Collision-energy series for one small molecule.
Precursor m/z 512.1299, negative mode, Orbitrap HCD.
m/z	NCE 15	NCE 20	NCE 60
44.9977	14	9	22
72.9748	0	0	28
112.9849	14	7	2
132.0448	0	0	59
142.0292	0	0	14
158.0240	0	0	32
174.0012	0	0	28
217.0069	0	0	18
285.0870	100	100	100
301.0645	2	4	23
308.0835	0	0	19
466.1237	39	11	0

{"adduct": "[M+HCOO]-", "fragments": "466.1237 C24H21FN3O4S-; 301.0645 C15H13N2O3S-; 217.0069 C10H5N2O2S-; 132.0448 C8H6NO-; 72.9748 C2HOS-", "formula": "C24H22FN3O4S", "smiles": "c1cc(CNC(=O)CSc2nc3c(oc4ccccc43)c(=O)n2CC2CCCO2)ccc1F"}
